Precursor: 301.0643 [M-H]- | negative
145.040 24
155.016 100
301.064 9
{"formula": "C15H14N2O3S", "smiles": "c12ccccc1NCC(=O)N2S(=O)(=O)c1ccc(C)cc1", "instrument": "Orbitrap ID-X", "collision_energy": "NCE 15%"}
